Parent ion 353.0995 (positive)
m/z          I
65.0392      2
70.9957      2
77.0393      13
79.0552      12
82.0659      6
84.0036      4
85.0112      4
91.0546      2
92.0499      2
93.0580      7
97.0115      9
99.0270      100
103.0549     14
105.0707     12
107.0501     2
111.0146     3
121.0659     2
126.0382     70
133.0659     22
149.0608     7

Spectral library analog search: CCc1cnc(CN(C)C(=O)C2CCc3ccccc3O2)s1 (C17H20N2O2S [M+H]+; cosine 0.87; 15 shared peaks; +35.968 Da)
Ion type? [M+H]+
So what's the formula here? C16H20N2O3S2
Double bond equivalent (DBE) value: 8
Proposed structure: CCc1cnc(CN(C)S(=O)(=O)c2ccc3c(c2)CC(C)O3)s1
Instrument: Bruker timsTOF Pro 2
Energy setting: 60 eV
CCS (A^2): 184.5
